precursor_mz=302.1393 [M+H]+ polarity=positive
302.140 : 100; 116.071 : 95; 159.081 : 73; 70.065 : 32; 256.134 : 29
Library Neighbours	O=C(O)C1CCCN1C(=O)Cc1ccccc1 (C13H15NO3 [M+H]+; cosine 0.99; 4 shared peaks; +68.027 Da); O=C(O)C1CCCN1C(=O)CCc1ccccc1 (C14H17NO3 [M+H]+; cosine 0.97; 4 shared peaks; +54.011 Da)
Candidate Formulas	C17H19NO4 (+2.0 ppm), C18H15N5 (-2.4 ppm), C9H24ClN5O2S (-6.3 ppm), C7H21Cl2N9 (+7.7 ppm); 32 CHNOPSFCl formulas within 10 ppm
Formula	C17H19NO4
Diagnostic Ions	70.065 = pyrrolinium (proline/pyrrolidine immonium)
Smiles	CCc1oc2ccccc2c1CC(=O)N1CCCC1C(=O)O
Instrument	Bruker timsTOF Pro 2
Collision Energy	20 eV
Ccs	167.1
